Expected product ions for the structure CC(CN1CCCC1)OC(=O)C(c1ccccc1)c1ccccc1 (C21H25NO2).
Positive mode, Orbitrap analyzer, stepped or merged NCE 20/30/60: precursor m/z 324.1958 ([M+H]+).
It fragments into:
30-100%: [324.196 [C21H26NO2+] 167.085 [C13H11+] 112.112 [C7H14N+]]
5-30%: [253.123 [C17H17O2+] 165.070 [C13H9+] 152.062 130.122 [C7H16NO+] 70.065 [C4H8N+]]
